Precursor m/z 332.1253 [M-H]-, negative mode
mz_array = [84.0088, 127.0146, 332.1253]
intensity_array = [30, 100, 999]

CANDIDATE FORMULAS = C16H19N3O5 (+0.3 ppm), C9H25ClN5O4P (-2.1 ppm), C9H22ClF2N7S (+3.5 ppm), C11H19F4N3O4 (+4.2 ppm), C13H26ClF2NO2S (-4.5 ppm); 26 CHNOPSFCl formulas within 5 ppm
FORMULA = C16H19N3O5
PRECURSOR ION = C16H18N3O5-
FRAGMENTS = 127.0146 C4H3N2O3-, 84.0088 C3H2NO2-
SMILES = O=C(NC1C2CN(C(=O)c3coc(=O)[nH]3)CC21)C1CC2CCC1O2
INSTRUMENT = Orbitrap ID-X
COLLISION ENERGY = NCE 20
